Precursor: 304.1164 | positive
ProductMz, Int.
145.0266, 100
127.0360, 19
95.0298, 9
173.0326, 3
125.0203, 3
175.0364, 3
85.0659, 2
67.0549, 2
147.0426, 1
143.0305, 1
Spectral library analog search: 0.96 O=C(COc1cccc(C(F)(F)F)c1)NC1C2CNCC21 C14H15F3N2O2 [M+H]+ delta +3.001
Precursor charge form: [M+H]+
Which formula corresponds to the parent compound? C14H16F3NO3
Main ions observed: 145.0266 C7H4F3+, 125.0203 C7H3F2+
Structure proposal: O=C(COc1cccc(C(F)(F)F)c1)NCC1CCCO1
Any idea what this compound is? N-[(oxolan-2-yl)methyl]-2-[3-(trifluoromethyl)phenoxy]acetamide
Which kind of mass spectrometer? Bruker timsTOF Pro 2
Which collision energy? 60 eV
CCS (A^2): 169.3
